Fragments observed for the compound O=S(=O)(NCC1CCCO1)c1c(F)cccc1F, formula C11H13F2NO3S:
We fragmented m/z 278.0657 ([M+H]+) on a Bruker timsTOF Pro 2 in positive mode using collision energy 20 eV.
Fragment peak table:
dominant (above 30% of base peak):
206.008 [C7H6F2NO2S+], 194.008 [C6H6F2NO2S+], 176.982 [C6H3F2O2S+], 85.065 [C5H9O+]
intermediate (5-30%):
278.066 [C11H14F2NO3S+], 260.056 [C11H12F2NO2S+], 164.038 [C5H10NO3S+], 67.055 [C5H7+]
minor (below 5%):
129.015, 109.991, 84.082 [C5H10N+]
Collision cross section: 151.9
